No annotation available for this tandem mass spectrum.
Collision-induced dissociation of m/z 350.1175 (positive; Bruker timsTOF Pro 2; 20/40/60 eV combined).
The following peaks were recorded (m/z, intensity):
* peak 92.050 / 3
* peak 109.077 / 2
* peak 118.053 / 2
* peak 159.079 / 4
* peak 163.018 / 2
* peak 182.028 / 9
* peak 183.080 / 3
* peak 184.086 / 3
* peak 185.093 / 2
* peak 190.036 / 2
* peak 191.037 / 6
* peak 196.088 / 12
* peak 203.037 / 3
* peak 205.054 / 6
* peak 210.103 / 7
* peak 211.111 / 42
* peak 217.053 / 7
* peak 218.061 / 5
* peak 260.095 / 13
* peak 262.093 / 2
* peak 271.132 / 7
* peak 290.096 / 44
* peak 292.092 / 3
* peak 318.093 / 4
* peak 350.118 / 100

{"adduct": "[M+H]+", "formula": "C16H19N3O4S", "smiles": "c12nnc(-c3cccc(S(C)(=O)=O)c3)n1CCC(C(=O)OC)CC2"}
